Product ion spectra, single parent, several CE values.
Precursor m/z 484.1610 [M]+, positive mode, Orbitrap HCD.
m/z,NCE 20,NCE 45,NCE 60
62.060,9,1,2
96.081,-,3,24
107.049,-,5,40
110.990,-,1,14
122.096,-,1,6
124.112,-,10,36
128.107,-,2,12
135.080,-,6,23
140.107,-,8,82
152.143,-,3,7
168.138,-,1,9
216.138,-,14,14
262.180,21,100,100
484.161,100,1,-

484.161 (C26H30NO4S2+) dominates at low energy and 262.180 (C16H24NO2+) at high energy.
FRAGMENTS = 262.180 C16H24NO2+; 216.138 C14H18NO+; 140.107 C8H14NO+; 135.080 C9H11O+; 128.107 C7H14NO+; 124.112 C8H14N+; 110.990 C5H3OS+; 107.049 C7H7O+
FORMULA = C26H30NO4S2+
SMILES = C(COc1ccccc1)C[N+]12CCC(CC1)C(OC(=O)C(O)(c1cccs1)c1cccs1)C2
NAME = Aclidinium
